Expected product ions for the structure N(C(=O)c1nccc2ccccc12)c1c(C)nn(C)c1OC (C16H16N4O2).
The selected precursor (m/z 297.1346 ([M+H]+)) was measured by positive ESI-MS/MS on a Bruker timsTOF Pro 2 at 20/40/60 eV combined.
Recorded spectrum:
Peak m/z,RelativeIntensity,Annotation
77.039,5,C6H5+
97.064,5,
101.039,9,
103.055,7,
128.050,100,C9H6N+
130.066,47,C9H8N+
136.051,5,C6H6N3O+
144.081,6,
153.054,27,C6H7N3O2+
156.045,8,C10H6NO+
168.077,48,C7H10N3O2+
221.072,4,
264.101,7,C15H12N4O+
265.107,4,C15H13N4O+
279.125,47,C16H15N4O+
297.135,95,C16H17N4O2+
